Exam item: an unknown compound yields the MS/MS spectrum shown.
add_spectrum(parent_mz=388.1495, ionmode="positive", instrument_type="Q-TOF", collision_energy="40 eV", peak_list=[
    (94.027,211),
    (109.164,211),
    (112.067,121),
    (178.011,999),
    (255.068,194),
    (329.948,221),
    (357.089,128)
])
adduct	[M+H]+
formula	C20H22FN3O2S
smiles	O=C(NC1(C(=O)NCC2CC2)CCCC1)c1cnc(-c2ccccc2F)s1
